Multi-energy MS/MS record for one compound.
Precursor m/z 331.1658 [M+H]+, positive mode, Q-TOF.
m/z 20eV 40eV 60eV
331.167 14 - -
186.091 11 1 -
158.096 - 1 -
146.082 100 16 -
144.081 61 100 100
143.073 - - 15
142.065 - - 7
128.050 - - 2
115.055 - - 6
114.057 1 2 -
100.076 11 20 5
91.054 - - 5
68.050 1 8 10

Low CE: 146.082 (C6H12NO3+) most intense. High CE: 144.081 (C10H10N+) most intense.
1. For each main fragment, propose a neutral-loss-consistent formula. 186.091 C12H12NO+; 146.082 C6H12NO3+; 144.081 C10H10N+; 143.073 C10H9N+; 100.076 C5H10NO+; 68.050 C4H6N+
2. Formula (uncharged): C18H22N2O4
3. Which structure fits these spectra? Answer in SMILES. COC1CC(C(=O)O)N(C(=O)CCc2c[nH]c3c(C)cccc23)C1
